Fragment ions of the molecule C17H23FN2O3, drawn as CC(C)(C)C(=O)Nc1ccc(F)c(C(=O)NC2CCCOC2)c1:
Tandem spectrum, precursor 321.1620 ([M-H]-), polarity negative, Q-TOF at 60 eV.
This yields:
above 30% of base peak: 124.0766, 174.0924 [C11H12NO-], 110.0414 [C6H5FN-]
5-30%: 136.0214 [C7H3FNO-]
below 5%: 194.1002 [C11H13FNO-], 100.0770 [C5H10NO-], 89.0271 [C6H3N-], 90.0356, 178.0676 [C10H9FNO-], 185.0332, 194.0954
